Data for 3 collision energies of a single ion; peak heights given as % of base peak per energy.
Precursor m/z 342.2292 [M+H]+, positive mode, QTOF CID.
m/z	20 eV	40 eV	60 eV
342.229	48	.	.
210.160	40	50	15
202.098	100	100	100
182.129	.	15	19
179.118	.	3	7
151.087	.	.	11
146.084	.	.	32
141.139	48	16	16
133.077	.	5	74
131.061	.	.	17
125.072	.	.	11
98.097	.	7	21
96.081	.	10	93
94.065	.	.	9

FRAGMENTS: 210.160 C11H20N3O+, 202.098 C11H12N3O+, 182.129 C9H16N3O+, 151.087 C8H11N2O+, 146.084 C9H10N2+, 141.139 C8H17N2+, 133.077 C8H9N2+, 131.061 C8H7N2+
FORMULA: C19H27N5O
SMILES: C(Cn1c(C)nc2ccccc21)NC(=O)N1CCC2CCC(C1)N2C
